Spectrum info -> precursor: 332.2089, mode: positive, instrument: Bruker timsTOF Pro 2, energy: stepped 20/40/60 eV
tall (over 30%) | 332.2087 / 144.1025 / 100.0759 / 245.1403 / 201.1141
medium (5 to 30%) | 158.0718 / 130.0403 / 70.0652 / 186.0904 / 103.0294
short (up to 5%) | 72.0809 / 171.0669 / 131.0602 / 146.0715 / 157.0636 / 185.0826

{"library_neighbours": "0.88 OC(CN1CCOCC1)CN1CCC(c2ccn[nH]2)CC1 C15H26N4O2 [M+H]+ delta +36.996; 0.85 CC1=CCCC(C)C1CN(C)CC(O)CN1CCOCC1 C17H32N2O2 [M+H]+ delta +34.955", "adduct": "[M+H]+", "neutral_mass": "331.2008", "candidate_formulas": "C14H26FN5O3 (-1.0 ppm), C17H25N5O2 (+2.4 ppm), C15H30N3O3P (-2.6 ppm), C16H29NO6 (+6.4 ppm), C14H26F5N3 (-9.3 ppm); 17 CHNOPSFCl formulas within 10 ppm", "formula": "C17H25N5O2", "fragments": "245.1403 C13H17N4O+, 201.1141 C11H13N4+, 158.0718 C9H8N3+, 144.1025 C7H14NO2+, 130.0403 C7H4N3+, 103.0294 C6H3N2+, 100.0759 C5H10NO+, 70.0652 C4H8N+", "name": "5-{4-[2-hydroxy-3-(morpholin-4-yl)propyl]piperazin-1-yl}pyridine-2-carbonitrile", "smiles": "N#Cc1ccc(N2CCN(CC(O)CN3CCOCC3)CC2)cn1"}
